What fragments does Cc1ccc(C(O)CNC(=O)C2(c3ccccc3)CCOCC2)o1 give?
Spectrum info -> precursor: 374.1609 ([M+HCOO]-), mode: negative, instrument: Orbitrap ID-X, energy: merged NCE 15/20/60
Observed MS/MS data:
Large (> 30 %): 328.1555 [C19H22NO4-] 44.9977
Medium (5–30 %): 246.1131 [C14H16NO3-]
Small (≤ 5 %): 84.0085 [C3H2NO2-] 41.9980 [CNO-] 166.0506 [C8H8NO3-] 159.0806 [C11H11O-]
